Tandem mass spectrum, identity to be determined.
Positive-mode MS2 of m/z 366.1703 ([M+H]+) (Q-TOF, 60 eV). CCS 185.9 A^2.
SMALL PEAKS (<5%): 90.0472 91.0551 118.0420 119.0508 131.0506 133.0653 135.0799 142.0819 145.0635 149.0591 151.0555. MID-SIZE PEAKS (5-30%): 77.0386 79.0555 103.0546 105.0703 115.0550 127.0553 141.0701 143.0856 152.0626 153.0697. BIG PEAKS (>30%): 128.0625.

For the [M+H]+ case the neutral comes to 366.1703 - 1.0073 = 365.1630 Da.
Accurate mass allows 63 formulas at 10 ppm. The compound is C22H23NO4 (+0.9 ppm, 12 rings plus double bonds).
Interpretation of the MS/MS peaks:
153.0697 C12H9+, loss of C10H15NO4
152.0626 C12H8+, loss of C10H16NO4
143.0856 C11H11+, loss of C11H13NO4
128.0625 C10H8+, loss of C12H16NO4
127.0553 C10H7+, loss of C12H17NO4
115.0550 C9H7+, loss of C13H17NO4
105.0703 C8H9+, loss of C14H15NO4
103.0546 C8H7+, loss of C14H17NO4
77.0386 C6H5+, loss of C16H19NO4; phenyl
Pretty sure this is COc1cc(C(=O)O)ccc1CCNC(=O)C1CC12CCc1ccccc12 - formula checks out as C22H23NO4.
